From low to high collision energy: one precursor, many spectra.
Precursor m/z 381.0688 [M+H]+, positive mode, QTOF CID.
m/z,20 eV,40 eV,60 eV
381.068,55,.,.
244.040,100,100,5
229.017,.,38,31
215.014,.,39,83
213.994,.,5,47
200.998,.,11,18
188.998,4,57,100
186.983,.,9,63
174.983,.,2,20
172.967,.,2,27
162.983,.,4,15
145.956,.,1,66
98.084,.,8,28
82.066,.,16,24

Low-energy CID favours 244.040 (C10H12Cl2N3+), whereas high-energy CID favours 188.998 (C7H7Cl2N2+).
1. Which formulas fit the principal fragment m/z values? 244.040 C10H12Cl2N3+, 215.014 C9H9Cl2N2+, 200.998 C8H7Cl2N2+, 188.998 C7H7Cl2N2+, 186.983 C7H5Cl2N2+, 174.983 C6H5Cl2N2+, 172.967 C6H3Cl2N2+, 162.983 C5H5Cl2N2+
2. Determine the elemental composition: C17H15Cl2FN4O
3. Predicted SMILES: Fc1ccc2oc(CN3CCN(c4ncc(Cl)cc4Cl)CC3)nc2c1
